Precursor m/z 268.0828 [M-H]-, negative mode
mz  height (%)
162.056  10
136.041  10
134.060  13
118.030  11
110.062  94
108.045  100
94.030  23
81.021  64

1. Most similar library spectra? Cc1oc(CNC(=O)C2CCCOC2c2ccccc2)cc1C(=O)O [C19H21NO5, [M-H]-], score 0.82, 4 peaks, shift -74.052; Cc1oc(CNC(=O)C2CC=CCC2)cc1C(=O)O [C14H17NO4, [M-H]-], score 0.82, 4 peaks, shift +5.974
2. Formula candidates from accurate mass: C12H15NO6 (+0.5 ppm), C8H12ClN9 (-1.3 ppm), C6H16FN7S2 (+3.0 ppm); 19 CHNOPSFCl formulas within 10 ppm
3. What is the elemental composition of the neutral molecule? C12H15NO6
4. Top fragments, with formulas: 134.060 C8H8NO-; 118.030 C7H4NO-; 110.062 C6H8NO-; 108.045 C6H6NO-; 94.030 C5H4NO-
5. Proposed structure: Cc1oc(CNC(=O)C2COCCO2)cc1C(=O)O
6. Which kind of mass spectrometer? Bruker timsTOF Pro 2
7. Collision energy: 60 eV
8. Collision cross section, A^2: 174.7
